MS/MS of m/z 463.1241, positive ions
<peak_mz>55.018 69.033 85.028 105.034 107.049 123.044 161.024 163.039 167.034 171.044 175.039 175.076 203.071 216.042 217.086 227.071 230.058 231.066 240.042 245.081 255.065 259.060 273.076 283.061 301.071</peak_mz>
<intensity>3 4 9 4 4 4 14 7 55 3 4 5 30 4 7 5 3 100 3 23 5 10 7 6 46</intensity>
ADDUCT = [M+H]+
CANDIDATE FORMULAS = C14H28FN4O6PS2 (-0.8 ppm), C22H22O11 (+1.3 ppm), C27H24ClO3P (+3.6 ppm); 186 CHNOPSFCl formulas within 5 ppm
FORMULA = C22H22O11
NEUTRAL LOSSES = C6H10O5 (an anhydrohexose) to 301.071; C6H12O6 (a hexose) to 283.061
CLASS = Isoflavonoids / O-methylated isoflavonoids
SMILES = COc1cc(O)c2c(=O)c(-c3ccc(O)cc3OC3OC(CO)C(O)C(O)C3O)coc2c1
INSTRUMENT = Orbitrap ID-X
COLLISION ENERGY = NCE 60
